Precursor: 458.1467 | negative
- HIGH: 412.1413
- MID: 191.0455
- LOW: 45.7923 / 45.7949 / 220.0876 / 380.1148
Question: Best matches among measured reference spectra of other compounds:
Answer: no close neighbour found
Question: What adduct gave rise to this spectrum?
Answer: [M+HCOO]-
Question: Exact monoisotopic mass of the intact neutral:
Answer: 413.1488
Question: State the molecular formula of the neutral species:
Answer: C23H19N5O3
Question: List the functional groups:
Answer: amide, methoxy, carbamate, benzene ring, pyridine, pyrazole
Question: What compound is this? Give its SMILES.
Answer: COC(=O)Nc1ccc(NC(=O)c2cn(-c3ccccc3)nc2-c2cccnc2)cc1
Question: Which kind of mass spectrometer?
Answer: Orbitrap ID-X
Question: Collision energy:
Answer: 20% (normalized)
